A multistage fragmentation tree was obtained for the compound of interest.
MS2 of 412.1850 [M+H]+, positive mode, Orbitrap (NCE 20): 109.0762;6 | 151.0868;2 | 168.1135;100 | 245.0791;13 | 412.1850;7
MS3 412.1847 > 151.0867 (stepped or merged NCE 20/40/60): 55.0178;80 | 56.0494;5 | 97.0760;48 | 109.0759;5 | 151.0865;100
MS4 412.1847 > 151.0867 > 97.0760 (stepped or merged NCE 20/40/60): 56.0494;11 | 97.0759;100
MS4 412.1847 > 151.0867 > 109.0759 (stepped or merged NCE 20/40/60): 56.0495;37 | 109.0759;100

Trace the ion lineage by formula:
C20H25F3N3O3+ -(C12H14F3NO2)-> C8H11N2O+ -(C3H2O)-> C5H9N2+
C20H25F3N3O3+ -(C12H14F3NO2)-> C8H11N2O+ -(C2H2O)-> C6H9N2+
{"formula": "C20H24F3N3O3", "name": "3-(1,5-dimethyl-1H-pyrazol-4-yl)-N-{4-[3-(trifluoromethoxy)phenyl]oxan-4-yl}propanamide", "smiles": "Cc1c(CCC(=O)NC2(c3cccc(OC(F)(F)F)c3)CCOCC2)cnn1C"}
